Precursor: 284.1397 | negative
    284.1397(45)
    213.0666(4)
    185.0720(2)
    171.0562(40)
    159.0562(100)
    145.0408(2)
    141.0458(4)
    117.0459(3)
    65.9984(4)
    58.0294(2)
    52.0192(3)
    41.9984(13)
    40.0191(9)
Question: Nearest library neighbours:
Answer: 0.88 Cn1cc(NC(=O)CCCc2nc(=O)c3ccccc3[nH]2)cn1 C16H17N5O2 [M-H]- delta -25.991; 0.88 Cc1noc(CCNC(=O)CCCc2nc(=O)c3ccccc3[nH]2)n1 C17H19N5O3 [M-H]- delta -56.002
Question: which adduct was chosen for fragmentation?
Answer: [M-H]-
Question: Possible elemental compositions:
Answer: C16H19N3O2 (-2.6 ppm), C9H16FN9O (+2.8 ppm), C7H21FN7O2P (-3.0 ppm); 9 CHNOPSFCl formulas within 5 ppm
Question: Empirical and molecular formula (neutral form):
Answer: C16H19N3O2
Question: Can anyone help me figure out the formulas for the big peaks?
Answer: 171.0562 C10H7N2O-, 159.0562 C9H7N2O-, 41.9984 CNO-
Question: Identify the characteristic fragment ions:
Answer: 41.9984 = cyanate
Question: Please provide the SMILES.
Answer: CC1CC1NC(=O)CCCc1nc2ccccc2c(=O)[nH]1
Question: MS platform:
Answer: Orbitrap ID-X, MSn scans merged into one pseudo-MS2
Question: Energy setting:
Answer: NCE 20/40/45/60 merged
